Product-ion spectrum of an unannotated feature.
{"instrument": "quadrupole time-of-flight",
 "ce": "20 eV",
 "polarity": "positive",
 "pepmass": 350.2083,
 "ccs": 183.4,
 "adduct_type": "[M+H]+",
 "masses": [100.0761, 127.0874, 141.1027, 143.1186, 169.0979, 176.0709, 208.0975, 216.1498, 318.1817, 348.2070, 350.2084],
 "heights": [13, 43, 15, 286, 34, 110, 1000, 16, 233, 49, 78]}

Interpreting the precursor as [M+H]+ gives M = 350.2083 - 1.0073, i.e. 349.2010 Da.
Even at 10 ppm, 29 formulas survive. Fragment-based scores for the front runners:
C11H27N9O2S +0.5 ppm, 90%
C18H27N3O4 +2.5 ppm, 97%
C16H29F2N3OS +3.1 ppm, 88%
C13H28ClN7O2 +4.9 ppm, 90%
The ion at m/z 216.1498 discriminates the candidates: C18H27N3O4 gives C13H18N3+, while C11H27N9O2S offers no subformula.
Top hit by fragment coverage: C18H27N3O4 [+2.5 ppm, RDBE 7]
With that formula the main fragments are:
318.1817 C17H24N3O3+, loss of methanol (CH4O)
208.0975 C11H14NO3+, loss of C7H14N2O
176.0709 C10H10NO2+, loss of C8H18N2O2
143.1186 C7H15N2O+, loss of C11H13NO3
127.0874 C6H11N2O+, loss of C12H17NO3
Candidate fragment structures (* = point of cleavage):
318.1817 *C(=O)c1c(C)[nH]c(C(=O)N2CCCN(C(C)=O)CC2)c1CCC
208.0975 *C(=O)c1[nH]c(C)c(C(=O)OC)c1CCC
176.0709 *C(=O)c1[nH]c(C)c(C(*)=O)c1CCC
143.1186 *N1CCCN(C(C)=O)CC1
Hence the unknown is CCCc1c(C(=O)N2CCCN(C(C)=O)CC2)[nH]c(C)c1C(=O)OC, corresponding to C18H27N3O4.
